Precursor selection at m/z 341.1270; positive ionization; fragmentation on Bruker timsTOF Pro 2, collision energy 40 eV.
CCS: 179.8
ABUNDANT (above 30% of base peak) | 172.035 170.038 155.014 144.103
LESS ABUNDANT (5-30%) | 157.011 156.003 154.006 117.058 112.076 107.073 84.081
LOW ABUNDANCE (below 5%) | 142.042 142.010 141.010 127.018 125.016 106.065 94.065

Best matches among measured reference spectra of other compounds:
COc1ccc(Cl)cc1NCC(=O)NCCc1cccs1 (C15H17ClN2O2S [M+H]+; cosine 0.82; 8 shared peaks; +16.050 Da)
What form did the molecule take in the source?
[M+H]+
Exact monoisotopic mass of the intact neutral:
340.1190
Formulas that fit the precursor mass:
C15H13FN8O (+0.3 ppm), C16H21ClN2O4 (+2.2 ppm), C14H23ClF2N2OS (+2.8 ppm); 72 CHNOPSFCl formulas within 10 ppm
Neutral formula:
C16H21ClN2O4
Peak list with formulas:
170.038 C8H9ClNO+, 154.006 C7H5ClNO+, 144.103 C7H14NO2+, 112.076 C6H10NO+, 107.073 C7H9N+
Sum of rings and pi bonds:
7
Best-matching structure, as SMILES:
N1(C(=O)CNc2cc(Cl)ccc2OC)CCC(C(=O)OC)CC1
